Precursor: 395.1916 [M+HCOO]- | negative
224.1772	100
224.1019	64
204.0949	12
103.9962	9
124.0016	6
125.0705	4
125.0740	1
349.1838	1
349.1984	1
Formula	C15H25F3N4O2
Smiles	O=C(NC1CCCCC1)NC1CCN(C(=O)NCC(F)(F)F)CC1
Instrument	Bruker timsTOF Pro 2
Collision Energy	40 eV
Ccs	193.9
